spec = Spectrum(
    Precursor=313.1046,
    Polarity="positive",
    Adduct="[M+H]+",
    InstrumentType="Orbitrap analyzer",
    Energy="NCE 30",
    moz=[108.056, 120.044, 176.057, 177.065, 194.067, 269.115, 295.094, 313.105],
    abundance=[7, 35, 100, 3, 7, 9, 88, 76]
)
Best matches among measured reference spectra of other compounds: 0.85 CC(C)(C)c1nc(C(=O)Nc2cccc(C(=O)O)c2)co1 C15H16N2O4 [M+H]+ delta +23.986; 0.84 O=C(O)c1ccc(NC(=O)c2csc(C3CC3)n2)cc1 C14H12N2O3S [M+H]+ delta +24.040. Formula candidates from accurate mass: C22H16S (+0.2 ppm), C14H12N6O3 (+0.8 ppm), C12H21ClO7 (-0.8 ppm), C19H14F2O2 (+3.6 ppm); 31 CHNOPSFCl formulas within 5 ppm. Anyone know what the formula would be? C14H12N6O3. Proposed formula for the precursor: C14H13N6O3+. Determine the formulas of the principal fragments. 295.094 C14H11N6O2+, 176.057 C7H6N5O+, 120.044 C7H6NO+. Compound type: Organoheterocyclic compounds / Pteridines and derivatives. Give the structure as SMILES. n1c(CNc2ccc(C(=O)O)cc2)cnc2[nH]c(N)nc(=O)c12.
